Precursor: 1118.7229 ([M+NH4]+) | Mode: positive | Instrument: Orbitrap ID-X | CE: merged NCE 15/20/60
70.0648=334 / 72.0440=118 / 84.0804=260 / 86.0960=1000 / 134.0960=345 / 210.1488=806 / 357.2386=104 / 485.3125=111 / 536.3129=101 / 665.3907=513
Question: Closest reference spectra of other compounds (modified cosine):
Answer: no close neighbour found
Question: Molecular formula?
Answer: C60H92N8O11
Question: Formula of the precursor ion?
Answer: C60H96N9O11+
Question: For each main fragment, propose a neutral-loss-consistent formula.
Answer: 86.0960 C5H12N+; 70.0648 C4H8N+
Question: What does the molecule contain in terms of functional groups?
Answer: lactone; lactam; alcohol; benzene ring; pyrrolidine
Question: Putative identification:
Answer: Aureobasidin A
Question: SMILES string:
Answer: CCC(C)C1NC(=O)C2CCCN2C(=O)C(Cc2ccccc2)N(C)C(=O)C(Cc2ccccc2)NC(=O)C(C(C)C)N(C)C(=O)C(C(C)CC)OC(=O)C(C(C)(C)O)N(C)C(=O)C(CC(C)C)NC(=O)C(C(C)C)N(C)C1=O
Question: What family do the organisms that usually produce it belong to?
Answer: Dothioraceae
